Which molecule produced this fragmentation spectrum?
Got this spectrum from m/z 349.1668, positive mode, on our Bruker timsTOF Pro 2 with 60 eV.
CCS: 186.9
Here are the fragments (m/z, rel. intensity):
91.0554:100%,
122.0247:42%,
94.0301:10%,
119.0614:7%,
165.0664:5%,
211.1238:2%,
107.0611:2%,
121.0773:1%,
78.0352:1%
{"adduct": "[M+H]+", "formula": "C20H20N4O2", "groups": "amide; phenol; aniline nitrogen; benzene ring; pyridine", "smiles": "O=C(NCCN(Cc1ccccc1)c1ccccn1)c1ccc(O)nc1"}
